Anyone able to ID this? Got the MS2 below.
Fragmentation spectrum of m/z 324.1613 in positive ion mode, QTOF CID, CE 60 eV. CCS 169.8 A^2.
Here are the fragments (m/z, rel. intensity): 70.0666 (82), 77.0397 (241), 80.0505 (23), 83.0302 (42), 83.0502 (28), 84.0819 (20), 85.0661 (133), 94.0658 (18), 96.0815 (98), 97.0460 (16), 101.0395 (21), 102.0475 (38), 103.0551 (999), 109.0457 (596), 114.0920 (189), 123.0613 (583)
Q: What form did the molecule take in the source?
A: [M+H]+
Q: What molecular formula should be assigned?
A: C17H22FNO4
Q: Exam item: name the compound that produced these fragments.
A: 3-[3-(2-fluorophenyl)-N-[(oxolan-2-yl)methyl]propanamido]propanoic acid
Q: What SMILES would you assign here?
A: O=C(O)CCN(CC1CCCO1)C(=O)CCc1ccccc1F
